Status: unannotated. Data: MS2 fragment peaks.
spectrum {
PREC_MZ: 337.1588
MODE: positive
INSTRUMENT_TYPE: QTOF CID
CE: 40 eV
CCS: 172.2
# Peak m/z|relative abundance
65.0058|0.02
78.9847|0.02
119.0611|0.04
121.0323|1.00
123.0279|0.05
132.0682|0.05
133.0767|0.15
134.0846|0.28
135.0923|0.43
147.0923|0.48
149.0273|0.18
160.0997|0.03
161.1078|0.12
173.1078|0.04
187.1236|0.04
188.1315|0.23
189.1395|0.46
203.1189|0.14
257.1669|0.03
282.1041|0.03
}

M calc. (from [M+H]+): 337.1588 - 1.0073 = 336.1515 Da
Formula: C17H24N2O3S, +2.3 ppm, RDBE 7 (one of 51 candidates at 10 ppm).
Which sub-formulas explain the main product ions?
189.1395 C12H17N2+, loss of C5H8O3S
188.1315 C12H16N2+, loss of C5H9O3S
149.0273 C5H9O3S+, loss of C12H16N2
147.0923 C9H11N2+, loss of C8H14O3S
135.0923 C8H11N2+, loss of C9H14O3S
134.0846 C8H10N2+, loss of C9H15O3S
121.0323 C4H9O2S+, loss of C13H16N2O
These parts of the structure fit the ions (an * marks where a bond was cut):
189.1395 *N1CCN(CC2CC2)c2ccccc21
188.1315 *N1CCN(CC2CC2)c2ccccc21
149.0273 *C(=O)CCCS(C)(=O)=O
147.0923 *CN1CCN(*)c2ccccc21
Annotation: CS(=O)(=O)CCCC(=O)N1CCN(CC2CC2)c2ccccc21, C17H24N2O3S
